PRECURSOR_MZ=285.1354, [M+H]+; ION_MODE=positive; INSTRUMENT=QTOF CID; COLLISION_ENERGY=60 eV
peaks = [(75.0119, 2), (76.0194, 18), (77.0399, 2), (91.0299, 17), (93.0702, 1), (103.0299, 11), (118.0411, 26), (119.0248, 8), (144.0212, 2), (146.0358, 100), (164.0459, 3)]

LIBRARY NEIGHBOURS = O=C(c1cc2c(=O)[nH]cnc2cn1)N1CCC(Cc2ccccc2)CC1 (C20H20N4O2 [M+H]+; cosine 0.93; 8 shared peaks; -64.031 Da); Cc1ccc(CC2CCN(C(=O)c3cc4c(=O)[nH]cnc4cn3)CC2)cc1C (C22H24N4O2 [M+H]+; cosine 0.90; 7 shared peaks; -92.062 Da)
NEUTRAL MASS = 284.1273
FORMULA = C15H16N4O2
FRAGMENTS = 146.0358 C7H4N3O+; 118.0411 C6H4N3+; 76.0194 C5H2N+
SMILES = O=C(NCC1(C2CC2)CC1)c1cc2c(=O)[nH]cnc2cn1
